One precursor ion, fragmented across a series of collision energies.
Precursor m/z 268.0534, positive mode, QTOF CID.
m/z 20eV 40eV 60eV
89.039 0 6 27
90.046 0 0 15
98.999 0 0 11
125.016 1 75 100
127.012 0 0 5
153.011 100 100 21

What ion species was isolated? [M+H-NH3]+. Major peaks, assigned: 90.046 C7H6+, 89.039 C7H5+. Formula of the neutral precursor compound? C13H14ClFN2O2. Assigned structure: Clc1ccc(C(=O)N2CC(F)CC2C(N)=O)c(C)c1.
